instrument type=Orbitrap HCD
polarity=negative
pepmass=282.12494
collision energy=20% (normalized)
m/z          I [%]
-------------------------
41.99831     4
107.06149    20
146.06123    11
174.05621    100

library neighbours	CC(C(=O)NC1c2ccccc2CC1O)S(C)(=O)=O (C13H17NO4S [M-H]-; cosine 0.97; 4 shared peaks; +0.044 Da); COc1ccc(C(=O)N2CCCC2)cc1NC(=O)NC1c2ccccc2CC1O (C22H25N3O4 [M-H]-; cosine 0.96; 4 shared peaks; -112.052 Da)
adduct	[M-H]-
candidate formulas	C16H17N3O2 (+0.5 ppm), C11H18ClN7 (+3.5 ppm), C13H18FN3O3 (-3.5 ppm); 10 CHNOPSFCl formulas within 5 ppm
formula	C16H17N3O2
precursor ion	C16H16N3O2-
fragments	174.05621 C10H8NO2-; 146.06123 C9H8NO-; 107.06149 C6H7N2-; 41.99831 CNO-
smiles	Cc1cnccc1NC(=O)NC1c2ccccc2CC1O
